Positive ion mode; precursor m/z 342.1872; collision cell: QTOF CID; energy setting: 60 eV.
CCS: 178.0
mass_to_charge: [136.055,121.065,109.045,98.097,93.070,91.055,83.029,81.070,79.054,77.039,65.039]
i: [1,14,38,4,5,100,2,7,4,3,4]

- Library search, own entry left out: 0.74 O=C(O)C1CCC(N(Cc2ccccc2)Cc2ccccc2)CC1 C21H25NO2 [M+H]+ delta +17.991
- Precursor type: [M+H]+
- What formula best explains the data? C21H24FNO2
- Telltale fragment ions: 109.045 = fluorobenzyl, 91.055 = benzyl/tropylium, 77.039 = phenyl
- Please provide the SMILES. COc1ccccc1C1(CNC(=O)Cc2ccc(F)cc2)CCCC1
